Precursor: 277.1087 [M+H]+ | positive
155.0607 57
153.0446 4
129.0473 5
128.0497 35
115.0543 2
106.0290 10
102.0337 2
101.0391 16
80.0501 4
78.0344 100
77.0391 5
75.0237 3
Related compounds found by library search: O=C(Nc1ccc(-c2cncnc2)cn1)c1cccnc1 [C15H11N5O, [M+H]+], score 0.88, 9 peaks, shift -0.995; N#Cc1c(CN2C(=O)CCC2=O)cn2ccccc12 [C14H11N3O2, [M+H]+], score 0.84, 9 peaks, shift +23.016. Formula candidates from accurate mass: C16H12N4O (+1.1 ppm), C14H17N2O2P (-4.9 ppm), C10H14F2N4O3 (-7.1 ppm), C10H17ClN4O3 (+9.1 ppm), C8H19ClF2N4S (+9.9 ppm); 28 CHNOPSFCl formulas within 10 ppm. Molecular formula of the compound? C16H12N4O. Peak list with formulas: 155.0607 C10H7N2+; 106.0290 C6H4NO+; 78.0344 C5H4N+. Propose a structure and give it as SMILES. O=C(Nc1ccc(-c2ccccn2)cn1)c1cccnc1. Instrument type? Bruker timsTOF Pro 2. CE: 60 eV. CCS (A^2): 165.8.
